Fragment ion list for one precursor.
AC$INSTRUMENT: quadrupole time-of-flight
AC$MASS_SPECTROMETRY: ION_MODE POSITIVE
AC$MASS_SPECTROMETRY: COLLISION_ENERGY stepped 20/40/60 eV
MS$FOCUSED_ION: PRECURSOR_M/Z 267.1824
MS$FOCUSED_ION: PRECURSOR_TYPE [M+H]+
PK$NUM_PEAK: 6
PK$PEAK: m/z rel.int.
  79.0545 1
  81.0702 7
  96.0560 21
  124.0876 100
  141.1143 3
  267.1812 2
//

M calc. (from [M+H]+): 267.1824 - 1.0073 = 266.1751 Da
Candidates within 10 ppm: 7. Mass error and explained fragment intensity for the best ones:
C10H23FN4O3 -1.1 ppm, 76%
C11H27N2O3P -3.0 ppm, 94%
C13H22N4O2 +3.2 ppm, 100%
C13H22N4O2 (+3.2 ppm, RDBE 5) gives the best fit to the product ions.
Fragment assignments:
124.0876 C6H10N3+, loss of C7H13NO2
96.0560 C4H6N3+, loss of C9H17NO2
81.0702 C6H9+, loss of C7H14N4O2
Substructures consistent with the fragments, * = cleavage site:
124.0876 *Cc1nn(CC)nc1C
81.0702 *C(*)(C)C1CCC1
Structure: CCn1nc(C)c(CNC(=O)C(C)(O)C2CCC2)n1 (C13H22N4O2).
